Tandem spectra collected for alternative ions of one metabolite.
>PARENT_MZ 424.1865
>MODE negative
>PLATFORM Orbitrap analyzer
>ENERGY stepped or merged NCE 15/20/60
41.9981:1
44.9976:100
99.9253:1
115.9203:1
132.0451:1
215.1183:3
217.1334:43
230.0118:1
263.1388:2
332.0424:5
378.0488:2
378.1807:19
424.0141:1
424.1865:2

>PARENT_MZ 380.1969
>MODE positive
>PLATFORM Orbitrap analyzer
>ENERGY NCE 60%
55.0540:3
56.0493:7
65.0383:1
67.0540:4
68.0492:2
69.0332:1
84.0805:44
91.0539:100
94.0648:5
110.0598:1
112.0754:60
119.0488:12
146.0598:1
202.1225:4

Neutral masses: 379.1883 from 424.1865 as [M+HCOO]-, 379.1896 from 380.1969 as [M+H]+.
Chemical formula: C22H25N3O3. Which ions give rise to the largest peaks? from the [M+HCOO]- precursor, 378.1807 C22H24N3O3-, 217.1334 C13H17N2O-. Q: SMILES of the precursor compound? O=C(NCc1ccccc1)C1CCN(C(=O)NC2COc3ccccc32)CC1.
